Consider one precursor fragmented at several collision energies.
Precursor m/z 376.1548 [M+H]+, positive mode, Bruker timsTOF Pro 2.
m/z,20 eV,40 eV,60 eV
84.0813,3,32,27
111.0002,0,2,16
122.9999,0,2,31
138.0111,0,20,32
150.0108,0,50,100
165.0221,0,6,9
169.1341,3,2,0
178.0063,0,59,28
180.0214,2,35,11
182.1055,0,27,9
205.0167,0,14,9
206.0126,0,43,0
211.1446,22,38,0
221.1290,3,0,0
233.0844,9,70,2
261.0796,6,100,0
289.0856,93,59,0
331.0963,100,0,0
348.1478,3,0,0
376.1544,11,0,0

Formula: C18H22ClN5O2
Smiles: CCNC(=O)CC1CCCCN1C(=O)c1cn(-c2cccc(Cl)c2)nn1
